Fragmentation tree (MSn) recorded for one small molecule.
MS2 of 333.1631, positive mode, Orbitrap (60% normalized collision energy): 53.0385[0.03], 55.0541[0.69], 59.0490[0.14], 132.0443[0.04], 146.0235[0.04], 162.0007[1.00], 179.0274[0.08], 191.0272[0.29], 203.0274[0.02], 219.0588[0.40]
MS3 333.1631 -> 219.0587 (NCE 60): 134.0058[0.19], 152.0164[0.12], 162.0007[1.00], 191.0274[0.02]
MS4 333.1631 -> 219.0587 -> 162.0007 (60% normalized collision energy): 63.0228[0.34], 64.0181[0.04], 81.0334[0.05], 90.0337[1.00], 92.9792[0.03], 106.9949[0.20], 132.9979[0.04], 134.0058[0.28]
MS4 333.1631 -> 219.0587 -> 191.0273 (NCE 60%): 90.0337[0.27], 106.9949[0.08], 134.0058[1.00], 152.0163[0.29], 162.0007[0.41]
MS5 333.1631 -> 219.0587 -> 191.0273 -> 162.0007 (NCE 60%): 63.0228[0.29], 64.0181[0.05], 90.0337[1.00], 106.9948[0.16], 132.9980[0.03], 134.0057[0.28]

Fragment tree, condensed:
C18H25N2O2S+ -(C7H14O)-> C11H11N2OS+ -(C3H7N)-> C8H4NOS+
C18H25N2O2S+ -(C7H14O)-> C11H11N2OS+ -(C2H4)-> C9H7N2OS+ -(CH3N)-> C8H4NOS+
- Which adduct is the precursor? [M+H]+
- Elemental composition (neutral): C18H24N2O2S
- Give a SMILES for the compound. n1(CCCOC(C)C)c(SCC2CC2)nc2ccccc2c1=O
